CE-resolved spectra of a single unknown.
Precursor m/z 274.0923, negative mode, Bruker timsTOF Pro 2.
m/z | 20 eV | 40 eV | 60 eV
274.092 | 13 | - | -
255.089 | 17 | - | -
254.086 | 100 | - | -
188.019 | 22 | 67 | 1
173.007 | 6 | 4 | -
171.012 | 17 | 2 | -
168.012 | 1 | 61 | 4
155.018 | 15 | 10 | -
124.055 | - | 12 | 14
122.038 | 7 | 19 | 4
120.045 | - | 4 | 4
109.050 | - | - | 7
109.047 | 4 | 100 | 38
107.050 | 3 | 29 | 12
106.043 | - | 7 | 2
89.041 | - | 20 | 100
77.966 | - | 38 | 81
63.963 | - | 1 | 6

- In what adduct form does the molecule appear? [M-H]-
- Candidate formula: C12H18FNO3S
- Identify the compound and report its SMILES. CCCC(O)CNS(=O)(=O)c1ccc(C)cc1F
- State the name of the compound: 2-fluoro-N-(2-hydroxypentyl)-4-methylbenzene-1-sulfonamide
